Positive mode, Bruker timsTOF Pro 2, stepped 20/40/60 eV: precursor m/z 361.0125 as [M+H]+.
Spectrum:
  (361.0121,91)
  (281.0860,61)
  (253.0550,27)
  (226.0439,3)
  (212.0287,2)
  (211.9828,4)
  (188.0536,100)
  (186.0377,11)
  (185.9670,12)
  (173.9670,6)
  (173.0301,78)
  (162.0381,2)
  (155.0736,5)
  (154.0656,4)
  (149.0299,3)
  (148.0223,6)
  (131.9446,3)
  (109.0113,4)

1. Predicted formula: C15H13BrN4S
2. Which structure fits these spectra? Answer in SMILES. Brc1cncnc1N1CCCC1c1nc2ccccc2s1
